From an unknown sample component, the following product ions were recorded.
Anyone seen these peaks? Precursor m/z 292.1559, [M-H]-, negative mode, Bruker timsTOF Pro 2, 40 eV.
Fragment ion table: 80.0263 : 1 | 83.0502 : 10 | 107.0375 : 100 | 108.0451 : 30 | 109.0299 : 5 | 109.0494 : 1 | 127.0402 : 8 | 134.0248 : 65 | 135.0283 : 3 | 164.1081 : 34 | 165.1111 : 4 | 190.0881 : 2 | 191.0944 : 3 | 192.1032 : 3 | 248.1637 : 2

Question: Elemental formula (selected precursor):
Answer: C16H22NO4-
Question: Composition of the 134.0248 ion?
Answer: C7H4NO2-
Question: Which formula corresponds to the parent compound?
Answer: C16H23NO4
Question: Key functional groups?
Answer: carboxylic acid, amide, benzene ring
Question: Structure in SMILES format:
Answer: CC(C)(CC(=O)Nc1cccc(OC(C)CC)c1)C(=O)O
